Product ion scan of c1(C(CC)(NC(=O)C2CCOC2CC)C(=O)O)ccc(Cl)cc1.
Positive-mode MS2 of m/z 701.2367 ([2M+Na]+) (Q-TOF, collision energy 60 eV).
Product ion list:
166.085 (864, C7H13NNaO2+), 167.069 (332), 168.058 (64, C9H11ClN+), 190.041 (158, C11H9ClN+), 362.113 (999, C17H22ClNNaO4+)
